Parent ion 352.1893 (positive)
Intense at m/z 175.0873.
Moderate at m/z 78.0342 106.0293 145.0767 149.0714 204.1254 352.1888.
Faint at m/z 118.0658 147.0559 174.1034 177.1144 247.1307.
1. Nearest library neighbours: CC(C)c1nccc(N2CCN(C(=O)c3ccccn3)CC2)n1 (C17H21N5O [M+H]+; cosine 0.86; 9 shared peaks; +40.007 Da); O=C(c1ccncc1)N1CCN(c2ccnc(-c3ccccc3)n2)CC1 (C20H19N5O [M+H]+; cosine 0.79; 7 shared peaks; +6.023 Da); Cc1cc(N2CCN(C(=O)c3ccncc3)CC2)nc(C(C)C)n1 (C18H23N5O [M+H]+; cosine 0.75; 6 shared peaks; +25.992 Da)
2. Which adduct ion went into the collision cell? [M+H]+
3. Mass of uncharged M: 351.1808
4. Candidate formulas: C18H21N7O (+3.6 ppm), C16H31FNO2PS (+6.6 ppm), C12H26ClN7O3 (+9.8 ppm); 38 CHNOPSFCl formulas within 10 ppm
5. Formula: C18H21N7O
6. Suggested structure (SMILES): CCCc1cc(N2CCN(C(=O)c3ccccn3)CC2)n2ncnc2n1
7. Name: 1-{5-propyl-[1,2,4]triazolo[1,5-a]pyrimidin-7-yl}-4-(pyridine-2-carbonyl)piperazine
8. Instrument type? Bruker timsTOF Pro 2
9. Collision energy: 40 eV
10. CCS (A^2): 184.5
